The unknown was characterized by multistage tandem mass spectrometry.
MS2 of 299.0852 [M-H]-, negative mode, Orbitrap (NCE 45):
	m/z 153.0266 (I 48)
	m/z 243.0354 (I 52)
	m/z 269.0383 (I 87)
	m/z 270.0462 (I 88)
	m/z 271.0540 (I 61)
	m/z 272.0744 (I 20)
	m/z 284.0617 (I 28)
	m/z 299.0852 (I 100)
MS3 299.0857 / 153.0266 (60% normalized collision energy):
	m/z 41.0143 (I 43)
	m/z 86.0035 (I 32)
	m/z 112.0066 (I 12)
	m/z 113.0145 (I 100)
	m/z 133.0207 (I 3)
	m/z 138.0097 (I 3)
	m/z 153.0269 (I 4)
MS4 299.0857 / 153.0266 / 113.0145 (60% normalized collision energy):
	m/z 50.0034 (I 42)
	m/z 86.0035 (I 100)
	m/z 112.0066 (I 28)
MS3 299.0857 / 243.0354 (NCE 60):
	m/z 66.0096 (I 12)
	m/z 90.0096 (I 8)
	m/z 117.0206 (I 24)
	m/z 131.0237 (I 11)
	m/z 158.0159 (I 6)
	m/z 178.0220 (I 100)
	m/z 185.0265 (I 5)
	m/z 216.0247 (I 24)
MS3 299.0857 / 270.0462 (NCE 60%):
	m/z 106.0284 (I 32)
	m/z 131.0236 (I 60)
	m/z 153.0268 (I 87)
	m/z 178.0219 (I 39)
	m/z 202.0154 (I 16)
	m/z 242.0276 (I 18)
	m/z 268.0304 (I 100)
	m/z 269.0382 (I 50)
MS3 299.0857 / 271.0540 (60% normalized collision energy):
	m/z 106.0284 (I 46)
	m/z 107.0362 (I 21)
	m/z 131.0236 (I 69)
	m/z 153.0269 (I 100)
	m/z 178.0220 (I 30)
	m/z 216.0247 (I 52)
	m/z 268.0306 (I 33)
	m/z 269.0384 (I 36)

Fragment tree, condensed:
C14H9F2N6-, minus C3H6N gives C11H3F2N5-
C14H9F2N6-, minus C2H5 gives C12H4F2N6-
C14H9F2N6-, minus C2H4 gives C12H5F2N6-
1. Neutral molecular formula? C14H10F2N6
2. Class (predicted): Organoheterocyclic compounds > Imidazopyrimidines > Purines and purine derivatives
3. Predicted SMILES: CCn1cnc2c(Nc3cc(F)cc(F)c3)nc(C#N)nc21
4. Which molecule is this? Cruzain-IN-1
